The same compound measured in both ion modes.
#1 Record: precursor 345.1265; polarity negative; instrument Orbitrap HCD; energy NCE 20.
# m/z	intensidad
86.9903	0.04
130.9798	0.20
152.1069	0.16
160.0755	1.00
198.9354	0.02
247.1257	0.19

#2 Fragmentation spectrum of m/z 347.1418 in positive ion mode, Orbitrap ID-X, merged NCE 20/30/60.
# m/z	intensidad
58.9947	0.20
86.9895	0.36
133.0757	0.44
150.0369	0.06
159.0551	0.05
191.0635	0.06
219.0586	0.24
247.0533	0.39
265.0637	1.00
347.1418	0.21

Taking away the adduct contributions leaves 346.1338 from 345.1265 as [M-H]-; 346.1345 from 347.1418 as [M+H]+.
FORMULA: C18H22N2O3S
FRAGMENTS: from the [M+H]+ precursor, 265.0637 C12H13N2O3S+; 247.0533 C12H11N2O2S+; 219.0586 C11H11N2OS+; 133.0757 C8H9N2+; 86.9895 C3H3OS+
SMILES: Cc1ccc(N=C2SC(CC(=O)O)C(=O)N2C2CCCCC2)cc1
